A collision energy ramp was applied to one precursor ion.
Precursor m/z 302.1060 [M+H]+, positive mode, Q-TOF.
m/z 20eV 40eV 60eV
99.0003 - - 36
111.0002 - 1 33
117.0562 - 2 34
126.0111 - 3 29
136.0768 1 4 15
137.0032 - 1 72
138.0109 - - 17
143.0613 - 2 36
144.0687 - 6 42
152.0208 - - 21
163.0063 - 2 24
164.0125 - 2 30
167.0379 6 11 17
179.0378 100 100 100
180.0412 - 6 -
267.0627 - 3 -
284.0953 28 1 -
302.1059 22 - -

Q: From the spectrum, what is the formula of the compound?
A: C16H16ClN3O
Q: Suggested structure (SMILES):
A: Cn1c(CNc2cccc(CO)c2)nc2cc(Cl)ccc21
